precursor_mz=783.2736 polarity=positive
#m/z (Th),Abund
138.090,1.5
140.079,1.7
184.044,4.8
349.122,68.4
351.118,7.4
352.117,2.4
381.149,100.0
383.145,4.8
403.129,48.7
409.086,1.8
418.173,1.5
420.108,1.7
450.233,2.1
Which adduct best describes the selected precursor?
[2M+Na]+
Elemental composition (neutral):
C18H24N2O5S
Elemental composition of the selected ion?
C36H48N4NaO10S2+
What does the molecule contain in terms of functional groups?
ester; amide; methoxy; sulfonamide; benzene ring
In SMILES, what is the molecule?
COC(=O)C1C2CCC(C2)C1NC(=O)C(C)NS(=O)(=O)c1ccccc1
Instrument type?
Bruker timsTOF Pro 2
Collision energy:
stepped 20/40/60 eV
Collision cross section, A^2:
265.9
